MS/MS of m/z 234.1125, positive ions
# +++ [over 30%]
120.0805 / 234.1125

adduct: [M+H]+
candidate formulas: C13H15NO3 (+0.1 ppm), C7H16N5O2P (+4.6 ppm), C10H16FNO4 (-4.8 ppm); 6 CHNOPSFCl formulas within 5 ppm
formula: C13H15NO3
smiles: Cc1ccccc1N1CC(C(=O)O)CCC1=O
name: 1-(2-methylphenyl)-6-oxopiperidine-3-carboxylic acid
instrument: Orbitrap ID-X
collision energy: 20% (normalized)
